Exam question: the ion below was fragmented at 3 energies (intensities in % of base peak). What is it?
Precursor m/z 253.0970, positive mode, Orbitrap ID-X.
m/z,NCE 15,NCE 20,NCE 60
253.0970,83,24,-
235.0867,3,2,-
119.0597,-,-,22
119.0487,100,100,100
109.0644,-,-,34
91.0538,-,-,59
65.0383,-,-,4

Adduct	[M+H]+
Fragments	119.0597 C7H7N2+; 119.0487 C8H7O+; 91.0538 C7H7+
Formula	C15H12N2O2
Smiles	Cc1ccc(C(=O)Nc2noc3ccccc23)cc1
Name	BAMB-4
